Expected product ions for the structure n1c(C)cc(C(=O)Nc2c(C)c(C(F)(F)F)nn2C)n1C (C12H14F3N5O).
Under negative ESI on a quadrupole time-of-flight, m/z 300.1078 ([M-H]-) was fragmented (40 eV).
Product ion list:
dominant at m/z 300.108 [C12H13F3N5O-]; 204.039 [C7H5F3N3O-]; 95.062 [C5H7N2-]; 189.015.
intermediate at m/z 176.044 [C6H5F3N3-]; 174.027 [C6H3F3N3-]; 68.996 [CF3-]; 134.037 [C6H4N3O-].
minor at m/z 162.028 [C5H3F3N3-]; 160.012 [C5HF3N3-].
CCS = 167.6
